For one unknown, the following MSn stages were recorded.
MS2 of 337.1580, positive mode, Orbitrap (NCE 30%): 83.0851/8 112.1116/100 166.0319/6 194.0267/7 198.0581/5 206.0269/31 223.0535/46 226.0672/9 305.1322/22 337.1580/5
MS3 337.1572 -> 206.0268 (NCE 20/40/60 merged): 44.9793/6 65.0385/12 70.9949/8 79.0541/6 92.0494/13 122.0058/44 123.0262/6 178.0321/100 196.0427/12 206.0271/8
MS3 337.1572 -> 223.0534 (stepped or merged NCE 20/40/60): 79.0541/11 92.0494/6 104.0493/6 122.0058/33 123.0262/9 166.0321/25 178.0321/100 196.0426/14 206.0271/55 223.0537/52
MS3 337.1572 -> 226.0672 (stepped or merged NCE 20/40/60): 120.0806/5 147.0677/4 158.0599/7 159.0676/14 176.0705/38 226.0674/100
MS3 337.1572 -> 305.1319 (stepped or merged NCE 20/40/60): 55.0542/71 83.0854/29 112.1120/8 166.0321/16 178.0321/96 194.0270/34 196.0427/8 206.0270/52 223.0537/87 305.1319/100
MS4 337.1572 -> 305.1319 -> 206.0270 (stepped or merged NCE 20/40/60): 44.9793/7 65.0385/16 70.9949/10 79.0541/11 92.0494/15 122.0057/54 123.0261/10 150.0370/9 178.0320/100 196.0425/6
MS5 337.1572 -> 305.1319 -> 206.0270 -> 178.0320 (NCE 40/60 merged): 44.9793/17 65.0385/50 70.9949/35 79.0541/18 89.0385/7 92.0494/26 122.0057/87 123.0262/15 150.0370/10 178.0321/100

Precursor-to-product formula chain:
C17H25N2O3S+ -(C7H17NO)-> C10H8NO2S+
C17H25N2O3S+ -(C7H14O)-> C10H11N2O2S+
C17H25N2O3S+ -(CH4O)-> C16H21N2O2S+ -(C6H13N)-> C10H8NO2S+ -(CO)-> C9H8NOS+
adduct: [M+H]+
formula: C17H24N2O3S
name: methyl 2-{[(cyclohexylamino)acetyl]amino}-5,6-dihydro-4H-cyclopenta[b]thiophene-3-carboxylate
smiles: COC(=O)c1c(NC(=O)CNC2CCCCC2)sc2c1CCC2
